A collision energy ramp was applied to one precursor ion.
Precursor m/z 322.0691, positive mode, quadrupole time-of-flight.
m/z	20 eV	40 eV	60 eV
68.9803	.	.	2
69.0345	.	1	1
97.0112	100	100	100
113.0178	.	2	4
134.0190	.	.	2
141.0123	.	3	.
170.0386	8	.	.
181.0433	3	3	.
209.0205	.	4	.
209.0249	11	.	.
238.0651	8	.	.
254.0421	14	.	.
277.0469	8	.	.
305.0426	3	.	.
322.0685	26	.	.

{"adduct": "[M+H]+", "fragments": "254.0421 C10H12N3OS2+; 209.0249 C8H7N3O2S+; 97.0112 C5H5S+", "formula": "C14H15N3O2S2", "smiles": "O=C(Cc1csc(NC(=O)C2CC2)n1)NCc1cccs1"}
